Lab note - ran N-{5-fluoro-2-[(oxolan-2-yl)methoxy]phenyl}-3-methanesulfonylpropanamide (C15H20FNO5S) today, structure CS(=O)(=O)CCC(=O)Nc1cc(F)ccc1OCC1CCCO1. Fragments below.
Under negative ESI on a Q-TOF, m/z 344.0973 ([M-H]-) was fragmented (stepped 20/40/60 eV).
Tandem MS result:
mz	Int.
63.9627	0.179
78.9861	0.582
125.0285	0.087
126.0358	0.083
132.9966	0.367
152.0152	0.059
162.0367	0.032
180.0472	0.183
210.0937	0.031
264.1046	0.023
344.0977	1.000
